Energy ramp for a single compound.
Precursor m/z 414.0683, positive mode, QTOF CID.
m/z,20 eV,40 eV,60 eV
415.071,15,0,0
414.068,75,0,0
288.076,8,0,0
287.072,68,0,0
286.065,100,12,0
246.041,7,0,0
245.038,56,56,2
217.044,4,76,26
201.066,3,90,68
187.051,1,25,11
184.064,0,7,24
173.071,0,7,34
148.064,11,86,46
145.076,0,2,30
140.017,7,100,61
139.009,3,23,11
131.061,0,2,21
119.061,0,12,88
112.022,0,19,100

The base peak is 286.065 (C14H12N3O2S+) when the collision energy is low and 112.022 (C5H6NS+) when it is high.
{"adduct": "[M+H]+", "formula": "C20H16ClN3O3S", "smiles": "c1cc(Cl)ccc1OCc1nc(C)c(C(=O)N2CC(=O)Nc3ccccc32)s1"}
